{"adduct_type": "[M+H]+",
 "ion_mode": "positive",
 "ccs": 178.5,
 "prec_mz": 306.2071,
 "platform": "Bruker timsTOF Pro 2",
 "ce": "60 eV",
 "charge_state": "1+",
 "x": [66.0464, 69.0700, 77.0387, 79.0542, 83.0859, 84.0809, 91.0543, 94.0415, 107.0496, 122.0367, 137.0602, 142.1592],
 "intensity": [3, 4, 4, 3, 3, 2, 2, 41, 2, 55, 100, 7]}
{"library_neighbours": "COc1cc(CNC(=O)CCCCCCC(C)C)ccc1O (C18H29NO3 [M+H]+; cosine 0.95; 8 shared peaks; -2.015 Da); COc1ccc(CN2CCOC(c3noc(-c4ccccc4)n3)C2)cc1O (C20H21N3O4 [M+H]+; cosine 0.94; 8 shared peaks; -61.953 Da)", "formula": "C18H27NO3", "precursor_ion": "C18H28NO3+", "fragments": "142.1592 C9H20N+; 137.0602 C8H9O2+; 122.0367 C7H6O2+; 94.0415 C6H6O+; 77.0387 C6H5+; 69.0700 C5H9+; 66.0464 C5H6+", "smiles": "COc1ccc(CC(=O)N2CCCC(C(C)(C)C)C2)cc1O"}
